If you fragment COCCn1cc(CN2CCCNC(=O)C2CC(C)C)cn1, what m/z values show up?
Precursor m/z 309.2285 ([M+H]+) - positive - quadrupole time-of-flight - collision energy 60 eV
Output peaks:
81.0457:100[C4H5N2+] 95.0610:6[C5H7N2+] 99.0923:2[C5H11N2+] 107.0614:15[C6H7N2+] 109.0775:4[C6H9N2+] 139.0874:38[C7H11N2O+]
CCS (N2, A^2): 176.0
